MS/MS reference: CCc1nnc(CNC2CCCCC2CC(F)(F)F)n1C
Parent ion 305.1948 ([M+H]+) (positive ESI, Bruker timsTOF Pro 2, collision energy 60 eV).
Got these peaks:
+++ [30-100%]: 112.087; 97.064
++ [5-30%]: 71.061; 84.056
+ [0-5%]: 103.036; 123.042; 81.071; 70.066
